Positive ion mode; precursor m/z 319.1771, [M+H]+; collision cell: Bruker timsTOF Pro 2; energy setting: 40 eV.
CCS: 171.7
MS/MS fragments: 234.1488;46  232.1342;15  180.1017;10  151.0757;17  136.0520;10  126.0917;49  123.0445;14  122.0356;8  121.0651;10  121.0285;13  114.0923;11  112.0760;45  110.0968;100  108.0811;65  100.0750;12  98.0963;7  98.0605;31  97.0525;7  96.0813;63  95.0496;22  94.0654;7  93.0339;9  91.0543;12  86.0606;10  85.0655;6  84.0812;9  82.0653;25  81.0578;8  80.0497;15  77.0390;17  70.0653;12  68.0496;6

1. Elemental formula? C16H22N4O3
2. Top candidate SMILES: COc1ccccc1OCCN1CCC(O)(Cn2ccnn2)C1
